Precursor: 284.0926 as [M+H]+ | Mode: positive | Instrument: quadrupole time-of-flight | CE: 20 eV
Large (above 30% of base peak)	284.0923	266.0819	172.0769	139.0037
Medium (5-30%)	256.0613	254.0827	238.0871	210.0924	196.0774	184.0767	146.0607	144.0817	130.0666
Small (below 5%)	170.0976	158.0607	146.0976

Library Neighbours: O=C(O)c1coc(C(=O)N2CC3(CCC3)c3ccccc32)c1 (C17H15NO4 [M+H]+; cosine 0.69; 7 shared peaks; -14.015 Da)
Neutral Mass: 283.0845
Formula: C16H13NO4
Neutral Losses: H2O (water) to 266.0819
Smiles: O=C(O)c1ccc(C(=O)N2CC3(CC3)c3ccccc32)o1
